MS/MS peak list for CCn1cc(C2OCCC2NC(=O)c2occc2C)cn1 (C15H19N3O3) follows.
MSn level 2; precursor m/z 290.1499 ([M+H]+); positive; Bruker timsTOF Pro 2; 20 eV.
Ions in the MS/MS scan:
          MZ     Relative        label
--------------------------------------
     194.082          100   C10H12NO3+
     109.029           98      C6H5O2+
     272.140           54  C15H18N3O2+
     164.119           45     C9H14N3+
     165.103           42    C9H13N2O+
     190.098           40   C10H12N3O+
     290.150           36  C15H20N3O3+
     123.056           20     C6H7N2O+
     147.092           15     C9H11N2+
     229.134           14
     208.109           12  C10H14N3O2+
     244.144           10   C14H18N3O+
     150.092           10     C9H12NO+
      95.049           10
     260.141            9  C14H18N3O2+
     112.040            9     C5H6NO2+
     126.056            8     C6H8NO2+
     137.072            7     C7H9N2O+
     109.065            6
     176.071            5   C10H10NO2+
